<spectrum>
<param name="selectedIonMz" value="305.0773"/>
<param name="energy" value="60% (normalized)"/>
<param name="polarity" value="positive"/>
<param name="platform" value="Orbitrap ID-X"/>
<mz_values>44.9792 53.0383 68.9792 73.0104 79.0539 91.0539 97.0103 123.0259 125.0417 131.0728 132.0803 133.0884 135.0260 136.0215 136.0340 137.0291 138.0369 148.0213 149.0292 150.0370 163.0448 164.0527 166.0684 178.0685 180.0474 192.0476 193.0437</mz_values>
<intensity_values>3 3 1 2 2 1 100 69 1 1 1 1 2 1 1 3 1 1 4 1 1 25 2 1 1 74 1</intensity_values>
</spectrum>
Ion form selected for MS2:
[M+H]+
Neutral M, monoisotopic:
304.0704
PRECURSOR_FORMULA:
C15H17N2OS2+
Determine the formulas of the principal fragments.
192.0476 C10H10NOS+, 164.0527 C9H10NS+, 149.0292 C8H7NS+, 97.0103 C5H5S+
Interpret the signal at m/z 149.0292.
C8H7NS+
Neutral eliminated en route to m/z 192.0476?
C5H7NS
Molecular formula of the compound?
C15H16N2OS2
What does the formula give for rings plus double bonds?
9
What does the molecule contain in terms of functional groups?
amide, thiophene
Output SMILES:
c1(CNC(=O)c2cc3sc(CC)cc3n2C)cccs1
Any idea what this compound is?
2-ETHYL-4-METHYL-N-[(THIOPHEN-2-YL)METHYL]-4H-THIENO[3,2-B]PYRROLE-5-CARBOXAMIDE
